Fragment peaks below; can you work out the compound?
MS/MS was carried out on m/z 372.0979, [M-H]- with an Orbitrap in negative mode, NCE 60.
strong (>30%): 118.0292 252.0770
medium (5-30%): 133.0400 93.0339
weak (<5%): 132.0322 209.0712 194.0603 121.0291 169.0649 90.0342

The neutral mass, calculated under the [M-H]- assumption, is 372.0979 + 1.0073 = 373.1052 Da.
Formula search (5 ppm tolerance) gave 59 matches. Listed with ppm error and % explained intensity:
C15H16N7O3P -0.1 ppm, 100%
C16H16ClN7O2 -0.6 ppm, 100%
C14H12FN9O3 +1.2 ppm, 100%
C21H15N3O4 -2.9 ppm, 100%
Tied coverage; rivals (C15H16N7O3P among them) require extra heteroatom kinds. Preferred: C21H15N3O4, -2.9 ppm, RDBE 16.
Annotated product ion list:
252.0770 C14H10N3O2-, loss of C7H4O2
93.0339 C6H5O-, loss of C15H9N3O3
Possible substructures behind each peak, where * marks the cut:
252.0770 *n1nc(-c2ccccc2O)nc1-c1ccccc1O
This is Deferasirox (C21H15N3O4): O=C(O)c1ccc(-n2nc(-c3ccccc3O)nc2-c2ccccc2O)cc1
